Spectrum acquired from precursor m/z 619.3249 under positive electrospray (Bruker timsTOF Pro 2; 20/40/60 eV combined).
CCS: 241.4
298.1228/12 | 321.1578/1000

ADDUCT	[2M+Na]+
FORMULA	C18H22N2O2
PRECURSOR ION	C36H44N4NaO4+
